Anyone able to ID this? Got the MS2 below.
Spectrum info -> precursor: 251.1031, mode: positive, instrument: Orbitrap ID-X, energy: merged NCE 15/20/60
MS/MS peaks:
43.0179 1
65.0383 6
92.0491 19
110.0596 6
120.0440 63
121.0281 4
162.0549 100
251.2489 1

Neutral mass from [M+H]+: 251.1031 - 1.0073 = 250.0958 Da.
There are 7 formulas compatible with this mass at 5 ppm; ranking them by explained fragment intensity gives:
C12H14N2O4 +1.9 ppm, 100%
C10H16F2N2OS +2.7 ppm, 16%
C13H10N6 -3.5 ppm, 12%
A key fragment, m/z 162.0549, matches C9H8NO2+ derived from C12H14N2O4 and has no counterpart in C10H16F2N2OS.
Scoring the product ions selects C12H14N2O4 (mass error +1.9 ppm, RDBE 7).
Given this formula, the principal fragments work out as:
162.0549 C9H8NO2+, loss of C3H7NO2
120.0440 C7H6NO+, loss of C5H9NO3
92.0491 C6H6N+, loss of C6H9NO4
The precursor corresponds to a C12H14N2O4 species with structure CN(CC(=O)O)C(=O)c1ccc(NC(C)=O)cc1.
